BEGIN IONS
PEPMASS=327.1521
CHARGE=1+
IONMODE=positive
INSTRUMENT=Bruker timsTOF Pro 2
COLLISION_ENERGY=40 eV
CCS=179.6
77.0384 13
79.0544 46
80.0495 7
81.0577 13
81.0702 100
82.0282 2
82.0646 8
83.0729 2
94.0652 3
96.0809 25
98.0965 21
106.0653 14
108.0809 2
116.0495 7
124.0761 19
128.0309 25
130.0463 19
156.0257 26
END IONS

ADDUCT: [M+H]+
NEUTRAL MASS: 326.1442
PRECURSOR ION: C16H21F2N2O3+
FRAGMENTS: 156.0257 C7H4F2NO+, 130.0463 C6H6F2N+, 128.0309 C6H4F2N+, 124.0761 C7H10NO+, 98.0965 C6H12N+, 96.0809 C6H10N+, 81.0702 C6H9+, 79.0544 C6H7+
DIAGNOSTIC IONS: 77.0384 = phenyl
FORMULA: C16H20F2N2O3
RDBE: 7
GROUPS: amide, benzene ring, aryl fluoride
NAME: N'-(3,5-difluorophenyl)-N-(3-ethoxy-2,2-dimethylcyclobutyl)ethanediamide
SMILES: CCOC1CC(NC(=O)C(=O)Nc2cc(F)cc(F)c2)C1(C)C
